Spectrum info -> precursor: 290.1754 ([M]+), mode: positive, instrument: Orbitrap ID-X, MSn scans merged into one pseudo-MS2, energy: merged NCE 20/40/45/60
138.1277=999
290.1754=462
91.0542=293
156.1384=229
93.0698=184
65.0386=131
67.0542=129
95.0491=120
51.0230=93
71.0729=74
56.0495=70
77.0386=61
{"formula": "C17H24NO3+", "fragments": "156.1384 C9H18NO+, 138.1277 C9H16N+, 93.0698 C7H9+, 91.0542 C7H7+, 71.0729 C4H9N+, 67.0542 C5H7+, 65.0386 C5H5+, 51.0230 C4H3+", "class": "Alkaloids and derivatives > Tropane alkaloids", "name": "Methylhomatropine", "smiles": "C[N+]1(C)C2CCC1CC(OC(=O)C(O)c1ccccc1)C2"}
